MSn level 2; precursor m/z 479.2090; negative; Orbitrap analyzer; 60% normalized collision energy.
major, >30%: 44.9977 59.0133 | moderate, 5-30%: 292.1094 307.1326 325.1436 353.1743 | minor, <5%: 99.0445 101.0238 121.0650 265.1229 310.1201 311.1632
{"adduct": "[M+HCOO]-", "formula": "C24H31FO6", "diagnostic_ions": "59.0133 = acetate or sugar cross-ring ion", "class": "Pregnane steroids", "smiles": "CC(=O)OCC(=O)C1(O)C(C)CC2C3CCC4=CC(=O)C=CC4(C)C3(F)C(O)CC21C", "name": "Dexamethasone acetate"}
